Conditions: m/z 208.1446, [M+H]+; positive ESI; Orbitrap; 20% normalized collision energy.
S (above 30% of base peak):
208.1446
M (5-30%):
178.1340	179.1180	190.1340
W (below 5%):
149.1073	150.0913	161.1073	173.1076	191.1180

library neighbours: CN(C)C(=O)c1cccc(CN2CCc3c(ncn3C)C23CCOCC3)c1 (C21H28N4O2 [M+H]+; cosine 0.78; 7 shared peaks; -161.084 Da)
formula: C11H17N3O
precursor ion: C11H18N3O+
fragments: 191.1180 C11H15N2O+, 190.1340 C11H16N3+, 179.1180 C10H15N2O+, 178.1340 C10H16N3+, 161.1073 C10H13N2+
groups: secondary amine, imidazole
smiles: Cn1cnc2c1CCNC21CCOCC1
